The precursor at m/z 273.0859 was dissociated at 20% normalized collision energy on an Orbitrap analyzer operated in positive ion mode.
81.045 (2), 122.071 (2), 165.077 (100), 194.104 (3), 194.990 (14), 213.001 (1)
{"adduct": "[M+H]+", "neutral_mass": "272.0789", "formula": "C9H13ClN6O2", "fragments": "165.077 C7H9N4O+", "groups": "urea; pyrimidine", "smiles": "Cc1ncc(CNC(=O)N(CCCl)N=O)c(N)n1", "name": "Nimustine"}
